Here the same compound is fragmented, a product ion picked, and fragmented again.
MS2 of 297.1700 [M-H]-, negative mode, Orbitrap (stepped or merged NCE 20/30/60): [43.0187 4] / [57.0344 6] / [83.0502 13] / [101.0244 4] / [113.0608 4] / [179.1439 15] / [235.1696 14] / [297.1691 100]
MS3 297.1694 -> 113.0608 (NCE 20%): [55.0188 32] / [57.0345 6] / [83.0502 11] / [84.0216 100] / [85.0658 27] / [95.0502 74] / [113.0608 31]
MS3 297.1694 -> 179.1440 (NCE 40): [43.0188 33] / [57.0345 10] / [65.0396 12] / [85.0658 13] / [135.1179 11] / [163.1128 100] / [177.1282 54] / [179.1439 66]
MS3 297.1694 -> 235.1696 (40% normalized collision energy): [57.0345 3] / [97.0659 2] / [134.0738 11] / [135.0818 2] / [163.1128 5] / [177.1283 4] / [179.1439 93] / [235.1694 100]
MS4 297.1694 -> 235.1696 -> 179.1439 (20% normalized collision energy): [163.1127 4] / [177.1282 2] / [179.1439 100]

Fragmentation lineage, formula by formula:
C16H25O5- -(C10H16O3)-> C6H9O2-
C16H25O5- -(C4H6O4)-> C12H19O-
C16H25O5- -(CH2O3)-> C15H23O2- -(C3H4O)-> C12H19O-
1. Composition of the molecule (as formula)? C16H26O5
2. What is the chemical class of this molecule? Fatty acids and conjugates
3. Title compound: 4-Epi-7-epi-brefeldin A seco-acid
4. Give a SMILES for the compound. CC(O)CCCC=CC1CC(O)CC1C(O)C=CC(=O)O
5. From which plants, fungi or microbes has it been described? Penicillium dodgei
